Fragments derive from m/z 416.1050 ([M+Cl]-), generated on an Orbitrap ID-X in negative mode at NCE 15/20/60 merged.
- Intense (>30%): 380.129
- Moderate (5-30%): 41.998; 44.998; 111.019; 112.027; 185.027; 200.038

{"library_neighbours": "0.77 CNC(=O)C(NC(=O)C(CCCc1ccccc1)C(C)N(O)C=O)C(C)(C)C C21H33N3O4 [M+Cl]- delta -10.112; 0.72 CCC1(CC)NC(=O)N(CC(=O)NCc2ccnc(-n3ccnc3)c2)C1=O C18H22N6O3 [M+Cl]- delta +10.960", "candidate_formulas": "C19H20N5O2P (+0.4 ppm), C17H23N3O5S (-0.6 ppm), C13H27F3NO4PS (+1.4 ppm), C18H25ClN3O2P (-4.4 ppm), C9H22ClF2N7O5 (+4.5 ppm); 58 CHNOPSFCl formulas within 5 ppm", "formula": "C17H23N3O5S", "fragments": "380.129 C17H22N3O5S-; 111.019 C4H3N2O2-; 41.998 CNO-", "neutral_losses": "ClH (hydrogen chloride) to 380.129", "rdbe": "8", "groups": "imide; methoxy; sulfonamide; urea; benzene ring; piperidine", "smiles": "O(C)Cc1ccccc1S(=O)(=O)N1CCC(C2(C)NC(=O)NC2=O)CC1"}
